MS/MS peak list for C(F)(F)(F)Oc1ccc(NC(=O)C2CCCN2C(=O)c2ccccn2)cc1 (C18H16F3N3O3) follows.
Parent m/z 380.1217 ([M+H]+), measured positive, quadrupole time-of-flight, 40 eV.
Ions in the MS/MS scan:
<pre>
78.0344 0.31
106.0292 0.56 C6H4NO+
175.0869 1.00 C10H11N2O+
</pre>
